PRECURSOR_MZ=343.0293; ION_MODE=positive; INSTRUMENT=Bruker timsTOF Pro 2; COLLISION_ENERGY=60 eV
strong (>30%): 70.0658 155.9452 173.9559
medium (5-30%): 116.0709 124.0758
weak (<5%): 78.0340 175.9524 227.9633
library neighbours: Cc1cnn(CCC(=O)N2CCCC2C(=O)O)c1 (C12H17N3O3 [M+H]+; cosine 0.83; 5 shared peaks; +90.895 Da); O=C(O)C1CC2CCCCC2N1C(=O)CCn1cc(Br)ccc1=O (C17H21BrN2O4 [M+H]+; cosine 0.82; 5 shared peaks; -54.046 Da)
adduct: [M+H]+
neutral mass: 342.0215
formula: C13H15BrN2O4
fragments: 173.9559 C5H5BrNO+; 155.9452 C5H3BrN+; 124.0758 C7H10NO+; 116.0709 C5H10NO2+; 70.0658 C4H8N+
smiles: C1CCN(C(=O)CCn2cc(Br)ccc2=O)C1C(=O)O
